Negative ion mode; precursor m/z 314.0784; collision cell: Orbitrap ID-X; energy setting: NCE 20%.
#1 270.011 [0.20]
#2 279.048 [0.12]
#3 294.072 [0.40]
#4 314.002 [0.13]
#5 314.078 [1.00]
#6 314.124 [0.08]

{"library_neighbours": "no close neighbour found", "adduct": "[M-H]-", "candidate_formulas": "C13H15F2N3O2S (+1.2 ppm), C11H17F3NO4P (+3.0 ppm), C8H10F5N7O (-3.2 ppm), C10H13F4N3O4 (+4.6 ppm); 27 CHNOPSFCl formulas within 5 ppm", "formula": "C13H15F2N3O2S", "neutral_losses": "FH (hydrogen fluoride) to 294.072", "smiles": "CCc1nn(C)cc1NS(=O)(=O)c1cc(C)c(F)cc1F", "name": "N-(3-ethyl-1-methyl-1H-pyrazol-4-yl)-2,4-difluoro-5-methylbenzene-1-sulfonamide"}
